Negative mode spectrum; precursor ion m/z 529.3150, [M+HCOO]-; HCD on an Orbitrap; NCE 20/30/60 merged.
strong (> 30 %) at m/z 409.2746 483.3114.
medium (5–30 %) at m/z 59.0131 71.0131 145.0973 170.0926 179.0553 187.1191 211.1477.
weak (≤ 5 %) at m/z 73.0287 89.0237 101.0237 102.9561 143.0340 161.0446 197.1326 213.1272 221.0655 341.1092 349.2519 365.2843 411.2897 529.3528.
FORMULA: C30H44O5
CLASS: Prenol lipids
NAME: Poricoic acid B
SMILES: C12(C)CC(O)C(C(CCC=C(C)C)C(=O)O)C1(C)CC=C1C2=CCC(C(=C)C)C1(C)CCC(=O)O
